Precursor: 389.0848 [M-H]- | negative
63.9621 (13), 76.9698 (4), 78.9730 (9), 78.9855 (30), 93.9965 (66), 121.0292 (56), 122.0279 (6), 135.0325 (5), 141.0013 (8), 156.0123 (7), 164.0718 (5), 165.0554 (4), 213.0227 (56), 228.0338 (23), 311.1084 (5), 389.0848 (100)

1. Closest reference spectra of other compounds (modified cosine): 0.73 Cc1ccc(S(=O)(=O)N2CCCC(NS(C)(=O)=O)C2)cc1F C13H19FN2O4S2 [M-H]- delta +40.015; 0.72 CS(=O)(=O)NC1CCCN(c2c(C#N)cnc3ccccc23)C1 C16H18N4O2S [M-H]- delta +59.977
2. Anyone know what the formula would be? C15H22N2O6S2
3. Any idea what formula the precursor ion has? C15H21N2O6S2-
4. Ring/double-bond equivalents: 6
5. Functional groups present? ester; sulfonamide; benzene ring; piperidine
6. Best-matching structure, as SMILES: CCOC(=O)c1cccc(S(=O)(=O)N2CCCC(NS(C)(=O)=O)C2)c1
7. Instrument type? Orbitrap ID-X
8. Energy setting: NCE 20/30/45/60 merged
